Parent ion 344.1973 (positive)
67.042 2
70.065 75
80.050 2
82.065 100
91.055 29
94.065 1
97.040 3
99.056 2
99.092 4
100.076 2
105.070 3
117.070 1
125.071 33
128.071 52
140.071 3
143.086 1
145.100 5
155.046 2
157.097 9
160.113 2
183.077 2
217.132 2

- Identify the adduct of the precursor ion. [M+H]+
- Which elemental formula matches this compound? C19H25N3O3
- Interpreted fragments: 157.097 C7H13N2O2+; 145.100 C11H13+; 128.071 C6H10NO2+; 125.071 C6H9N2O+; 99.092 C5H11N2+; 91.055 C7H7+; 82.065 C5H8N+; 70.065 C4H8N+
- Can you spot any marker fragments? 91.055 = benzyl/tropylium
- Which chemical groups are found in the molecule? lactam; urea; benzene ring; piperidine
- Report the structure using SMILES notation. O=C1COC2(CCN(C(=O)NCC3CC(c4ccccc4)C3)CC2)N1
- MS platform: Bruker timsTOF Pro 2
- Which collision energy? 40 eV
- Collision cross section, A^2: 185.4
